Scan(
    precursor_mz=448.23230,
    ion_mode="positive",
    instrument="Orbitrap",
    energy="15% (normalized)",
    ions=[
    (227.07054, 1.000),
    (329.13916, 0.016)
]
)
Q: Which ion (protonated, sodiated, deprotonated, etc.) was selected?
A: [M+NH4]+
Q: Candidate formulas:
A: C15H27ClF4N8 (+0.3 ppm), C23H25F3N4O (+1.0 ppm), C24H30O7 (-1.6 ppm); 72 CHNOPSFCl formulas within 5 ppm
Q: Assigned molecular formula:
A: C24H30O7
Q: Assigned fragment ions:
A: 227.07054 C14H11O3+
Q: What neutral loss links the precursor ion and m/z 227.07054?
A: C10H23NO4
Q: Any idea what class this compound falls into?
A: Phenylpropanoids and polyketides > Coumarins and derivatives > Furanocoumarins
Q: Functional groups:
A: ester, benzene ring
Q: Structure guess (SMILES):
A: CC(C)CC(=O)OC1c2c(ccc3ccc(=O)oc23)OC1C(C)(C)OC(=O)CC(C)C
Q: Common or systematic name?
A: Athamantin
Q: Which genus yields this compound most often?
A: Peucedanum
